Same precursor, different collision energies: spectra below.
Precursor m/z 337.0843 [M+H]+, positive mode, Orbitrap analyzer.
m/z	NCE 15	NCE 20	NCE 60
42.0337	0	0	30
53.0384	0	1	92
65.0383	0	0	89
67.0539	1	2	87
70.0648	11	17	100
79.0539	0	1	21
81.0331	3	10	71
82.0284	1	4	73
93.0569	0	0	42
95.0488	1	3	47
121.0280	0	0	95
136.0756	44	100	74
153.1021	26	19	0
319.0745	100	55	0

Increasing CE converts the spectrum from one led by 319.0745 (C15H15N2O4S+) to one led by 70.0648 (C4H8N+).
Formula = C15H16N2O5S
Smiles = Cc1cc(C2CCCN2S(=O)(=O)c2ccccc2C(=O)O)on1
